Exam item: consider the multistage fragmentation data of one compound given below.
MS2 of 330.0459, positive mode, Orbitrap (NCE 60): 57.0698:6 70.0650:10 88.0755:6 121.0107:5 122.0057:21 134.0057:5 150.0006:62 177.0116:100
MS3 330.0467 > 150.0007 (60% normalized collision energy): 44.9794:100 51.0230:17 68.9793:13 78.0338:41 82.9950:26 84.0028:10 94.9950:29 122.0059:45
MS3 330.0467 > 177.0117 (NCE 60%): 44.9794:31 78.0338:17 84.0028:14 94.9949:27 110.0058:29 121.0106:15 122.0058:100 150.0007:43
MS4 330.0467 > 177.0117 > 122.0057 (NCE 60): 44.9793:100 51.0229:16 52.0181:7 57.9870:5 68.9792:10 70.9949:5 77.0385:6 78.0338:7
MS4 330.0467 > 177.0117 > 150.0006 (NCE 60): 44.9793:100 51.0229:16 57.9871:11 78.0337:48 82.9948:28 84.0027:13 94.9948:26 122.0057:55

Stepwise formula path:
C16H13ClN3OS+ -(C8H8ClN)-> C8H5N2OS+ -(C2HNO)-> C6H4NS+
C16H13ClN3OS+ -(C8H8ClN)-> C8H5N2OS+ -(CHN)-> C7H4NOS+
Adduct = [M+H-H2O]+
Formula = C16H14ClN3O2S
Smiles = N(CC(O)c1cccc(Cl)c1)C(=O)c1cn[nH]c1-c1ccsc1
